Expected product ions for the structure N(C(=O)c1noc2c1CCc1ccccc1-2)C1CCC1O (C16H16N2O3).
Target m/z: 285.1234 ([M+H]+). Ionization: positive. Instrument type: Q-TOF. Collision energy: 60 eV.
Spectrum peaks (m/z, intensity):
MINOR [below 5%]:
77.0392 [C6H5+] / 91.0549 [C7H7+] / 126.0464 / 142.0651 [C10H8N+] / 143.0495 / 151.0546 / 176.0624 / 178.0754 [C9H10N2O2+] / 193.0883
INTERMEDIATE [5-30%]:
89.0392 [C7H5+] / 127.0546 / 140.0498 [C10H6N+] / 152.0562 / 165.0702
DOMINANT [above 30% of base peak]:
115.0546
